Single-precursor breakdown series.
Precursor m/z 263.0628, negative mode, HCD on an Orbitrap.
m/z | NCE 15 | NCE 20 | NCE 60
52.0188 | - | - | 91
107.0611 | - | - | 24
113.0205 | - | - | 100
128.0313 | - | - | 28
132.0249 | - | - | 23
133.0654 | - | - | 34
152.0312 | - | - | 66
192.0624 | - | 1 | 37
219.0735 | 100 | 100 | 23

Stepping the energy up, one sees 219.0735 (C12H9F2N2-) lose its lead to 113.0205 (C6H3F2-).
Note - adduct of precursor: [M-H]-
Which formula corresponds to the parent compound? C13H10F2N2O2
Enter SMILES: O=C(O)c1nn(-c2ccc(F)c(F)c2)c2c1CCC2
What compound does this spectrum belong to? 1-(3,4-difluorophenyl)-1H,4H,5H,6H-cyclopenta[c]pyrazole-3-carboxylic acid
